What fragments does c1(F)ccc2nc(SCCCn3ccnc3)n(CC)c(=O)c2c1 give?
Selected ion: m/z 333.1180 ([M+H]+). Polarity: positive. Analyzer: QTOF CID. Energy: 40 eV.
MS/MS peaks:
265.082; 84 = C13H14FN2OS+ | 237.050; 999 = C11H10FN2OS+ | 223.034; 84 = C10H8FN2OS+ | 209.019; 39 = C9H6FN2OS+ | 197.019; 31 = C8H6FN2OS+ | 196.012; 24 = C8H5FN2OS+ | 191.062; 25 = C10H8FN2O+ | 179.992; 60 = C8H3FNOS+ | 178.067; 53 | 150.036; 234 | 141.049; 100 | 109.077; 54
Collision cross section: 174.1
